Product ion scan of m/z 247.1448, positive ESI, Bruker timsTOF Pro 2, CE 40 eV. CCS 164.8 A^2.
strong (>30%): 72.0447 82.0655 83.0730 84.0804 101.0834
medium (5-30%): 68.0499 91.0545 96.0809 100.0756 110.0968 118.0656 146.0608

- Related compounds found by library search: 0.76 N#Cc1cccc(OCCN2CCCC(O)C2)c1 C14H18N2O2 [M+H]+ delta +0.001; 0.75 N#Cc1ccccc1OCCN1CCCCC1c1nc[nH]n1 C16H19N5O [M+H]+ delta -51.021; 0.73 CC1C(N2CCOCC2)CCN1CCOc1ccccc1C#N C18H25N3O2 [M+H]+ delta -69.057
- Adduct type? [M+H]+
- Anyone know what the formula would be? C14H18N2O2
- Which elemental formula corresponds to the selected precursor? C14H19N2O2+
- Which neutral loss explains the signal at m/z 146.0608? C5H11NO
- Notable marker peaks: 84.0804 = tetrahydropyridinium (piperidine type)
- Chemical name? 3-[2-(4-hydroxypiperidin-1-yl)ethoxy]benzonitrile
- Any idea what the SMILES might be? N#Cc1cccc(OCCN2CCC(O)CC2)c1
